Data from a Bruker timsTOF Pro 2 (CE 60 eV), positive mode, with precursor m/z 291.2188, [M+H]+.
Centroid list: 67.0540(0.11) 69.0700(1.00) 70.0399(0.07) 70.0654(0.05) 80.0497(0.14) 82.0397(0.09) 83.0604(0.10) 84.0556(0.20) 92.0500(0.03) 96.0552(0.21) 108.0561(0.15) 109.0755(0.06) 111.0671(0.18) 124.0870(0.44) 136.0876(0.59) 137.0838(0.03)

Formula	C16H26N4O
Smiles	CC(C)CC1(C(=O)NCCc2nncn2C2CC2)CCC1
